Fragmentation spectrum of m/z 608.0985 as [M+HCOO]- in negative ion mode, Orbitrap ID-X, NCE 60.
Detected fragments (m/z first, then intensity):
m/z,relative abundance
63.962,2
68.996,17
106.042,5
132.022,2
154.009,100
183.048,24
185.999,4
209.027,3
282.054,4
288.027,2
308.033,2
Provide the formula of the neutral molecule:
C25H20F7NO4S
Putative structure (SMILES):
CCS(=O)(=O)c1ccc(CC(=O)Nc2ccc(-c3ccc(C(O)(C(F)(F)F)C(F)(F)F)cc3F)cc2)cc1
